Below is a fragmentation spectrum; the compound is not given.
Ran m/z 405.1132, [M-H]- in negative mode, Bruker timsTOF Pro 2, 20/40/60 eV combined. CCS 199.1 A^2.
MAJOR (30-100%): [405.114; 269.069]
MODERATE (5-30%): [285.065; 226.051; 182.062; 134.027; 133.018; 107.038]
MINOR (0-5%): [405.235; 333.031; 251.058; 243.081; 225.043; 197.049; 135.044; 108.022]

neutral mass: 406.1199
precursor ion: C19H21N2O6S-
fragments: 226.051 C13H8NO3-; 182.062 C12H8NO-; 134.027 C4H8NO2S-; 133.018 C7H3NO2-; 107.038 C6H5NO-
formula: C19H22N2O6S
rdbe: 10
groups: amide; phenol; sulfonamide; benzene ring
smiles: CCN(CC)S(=O)(=O)c1ccc(O)c(NC(=O)c2cccc3c2OCCO3)c1
